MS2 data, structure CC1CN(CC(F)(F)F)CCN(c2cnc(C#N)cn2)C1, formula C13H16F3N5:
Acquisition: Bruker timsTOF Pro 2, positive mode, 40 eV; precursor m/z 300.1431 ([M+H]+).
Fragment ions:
(92.0317, 12) [C3H4F2N+]
(106.0434, 25)
(112.0381, 30) [C3H5F3N+]
(120.0567, 10) [C6H6N3+]
(126.0534, 18) [C4H7F3N+]
(133.0520, 100) [C6H5N4+]
(140.0689, 13) [C5H9F3N+]
(147.0677, 38) [C7H7N4+]
(152.0695, 8) [C6H9F3N+]
(161.0834, 29) [C8H9N4+]
(175.0991, 6) [C9H11N4+]
(201.1145, 7) [C11H13N4+]
